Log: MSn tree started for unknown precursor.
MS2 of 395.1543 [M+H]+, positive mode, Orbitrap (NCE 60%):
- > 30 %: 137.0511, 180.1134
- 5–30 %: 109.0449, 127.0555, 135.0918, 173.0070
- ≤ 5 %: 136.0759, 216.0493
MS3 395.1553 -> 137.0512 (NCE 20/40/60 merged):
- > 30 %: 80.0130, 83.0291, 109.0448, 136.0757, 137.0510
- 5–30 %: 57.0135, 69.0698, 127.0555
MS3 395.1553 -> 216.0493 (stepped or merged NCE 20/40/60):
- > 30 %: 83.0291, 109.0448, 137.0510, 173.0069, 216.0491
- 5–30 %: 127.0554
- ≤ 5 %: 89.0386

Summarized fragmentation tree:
C18H24FN4O3S+ -(C9H13N3O)-> C9H11FNO2S+
Question: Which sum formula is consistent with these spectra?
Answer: C18H23FN4O3S
Question: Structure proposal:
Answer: Cc1cc(S(=O)(=O)NCCOc2cc(N3CCCCC3)ncn2)ccc1F
